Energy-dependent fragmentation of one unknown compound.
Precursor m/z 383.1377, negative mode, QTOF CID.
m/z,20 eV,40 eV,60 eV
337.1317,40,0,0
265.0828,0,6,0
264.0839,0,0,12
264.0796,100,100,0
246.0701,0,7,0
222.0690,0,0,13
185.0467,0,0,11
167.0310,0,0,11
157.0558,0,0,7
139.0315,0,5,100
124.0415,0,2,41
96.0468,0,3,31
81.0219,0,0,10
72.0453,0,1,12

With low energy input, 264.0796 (C14H15ClNO2-) is the prominent product ion; with high energy input, 139.0315 (C8H8Cl-) is.
Question: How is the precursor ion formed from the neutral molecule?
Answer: [M+HCOO]-
Question: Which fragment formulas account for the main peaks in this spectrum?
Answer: 337.1317 C17H22ClN2O3-; 264.0796 C14H15ClNO2-; 222.0690 C12H13ClNO-; 139.0315 C8H8Cl-; 124.0415 C6H6NO2-; 96.0468 C5H6NO-; 72.0453 C3H6NO-
Question: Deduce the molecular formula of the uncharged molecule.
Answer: C17H23ClN2O3
Question: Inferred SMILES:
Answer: CNC(=O)CC1(O)CCCN(C(=O)c2cc(C)c(Cl)cc2C)C1
